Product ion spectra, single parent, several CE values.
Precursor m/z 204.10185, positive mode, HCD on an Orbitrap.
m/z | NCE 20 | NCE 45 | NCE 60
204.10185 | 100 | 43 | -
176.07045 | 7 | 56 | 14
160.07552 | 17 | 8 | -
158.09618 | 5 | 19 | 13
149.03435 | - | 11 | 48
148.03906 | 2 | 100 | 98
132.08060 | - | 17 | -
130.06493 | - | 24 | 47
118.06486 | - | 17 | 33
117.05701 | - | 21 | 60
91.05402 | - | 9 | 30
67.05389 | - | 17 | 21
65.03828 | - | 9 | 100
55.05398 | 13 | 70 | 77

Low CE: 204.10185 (C12H14NO2+) most intense. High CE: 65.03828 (C5H5+) most intense.
{"adduct": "[M+H-H2O]+", "fragments": "176.07045 C10H10NO2+, 160.07552 C10H10NO+, 158.09618 C11H12N+, 148.03906 C8H6NO2+, 132.08060 C9H10N+, 130.06493 C9H8N+, 118.06486 C8H8N+, 117.05701 C8H7N+", "formula": "C12H15NO3", "smiles": "O=C(O)c1ccc(N2CCC(O)CC2)cc1", "name": "4-(4-hydroxypiperidin-1-yl)benzoic acid"}
